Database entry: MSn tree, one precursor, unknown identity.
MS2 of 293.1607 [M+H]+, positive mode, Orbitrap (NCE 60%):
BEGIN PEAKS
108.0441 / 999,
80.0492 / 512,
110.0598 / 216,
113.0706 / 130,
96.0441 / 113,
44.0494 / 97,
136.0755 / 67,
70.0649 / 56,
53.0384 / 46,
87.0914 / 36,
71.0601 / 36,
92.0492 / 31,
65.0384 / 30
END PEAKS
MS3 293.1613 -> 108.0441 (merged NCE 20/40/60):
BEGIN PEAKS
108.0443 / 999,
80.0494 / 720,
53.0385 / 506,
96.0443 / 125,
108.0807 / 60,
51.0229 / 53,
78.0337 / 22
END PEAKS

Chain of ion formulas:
C14H21N4O3+ -(C8H15N3O2)-> C6H6NO+
Give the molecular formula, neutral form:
C14H20N4O3
Annotation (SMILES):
CCOc1ncccc1CNC(=O)N1CCNC(=O)C1C
